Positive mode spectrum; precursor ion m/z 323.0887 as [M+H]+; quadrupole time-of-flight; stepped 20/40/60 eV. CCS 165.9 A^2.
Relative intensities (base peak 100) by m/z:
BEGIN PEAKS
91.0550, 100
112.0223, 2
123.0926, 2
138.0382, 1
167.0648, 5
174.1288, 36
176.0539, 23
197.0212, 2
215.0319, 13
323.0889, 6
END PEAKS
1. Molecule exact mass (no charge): 322.0810
2. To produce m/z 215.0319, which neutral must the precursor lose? C7H8O
3. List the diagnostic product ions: 91.0550 = benzyl/tropylium
4. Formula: C15H18N2O2S2
5. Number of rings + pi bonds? 8
6. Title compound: 1-phenylmethanesulfonyl-2-(1,3-thiazol-2-yl)piperidine
7. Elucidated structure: O=S(=O)(Cc1ccccc1)N1CCCCC1c1nccs1
